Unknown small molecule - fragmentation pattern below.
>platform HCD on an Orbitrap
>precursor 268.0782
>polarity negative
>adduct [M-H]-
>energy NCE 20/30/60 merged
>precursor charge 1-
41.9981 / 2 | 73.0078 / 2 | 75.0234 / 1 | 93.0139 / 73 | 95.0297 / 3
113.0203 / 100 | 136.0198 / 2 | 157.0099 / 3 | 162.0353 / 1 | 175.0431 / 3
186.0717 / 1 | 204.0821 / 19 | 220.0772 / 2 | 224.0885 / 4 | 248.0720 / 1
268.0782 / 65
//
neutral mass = 269.0863
fragments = 204.0821 C12H11FNO-; 113.0203 C6H3F2-; 93.0139 C6H2F-
formula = C13H13F2NO3
smiles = O=C(NC1(C(=O)O)CCCC1)c1cc(F)ccc1F
